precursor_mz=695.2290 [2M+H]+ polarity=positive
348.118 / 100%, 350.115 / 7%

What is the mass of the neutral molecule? 347.1104
So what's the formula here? C17H18FN3O2S
Ring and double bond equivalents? 10
Instrument: Bruker timsTOF Pro 2
CE: 20 eV
CCS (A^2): 248.9
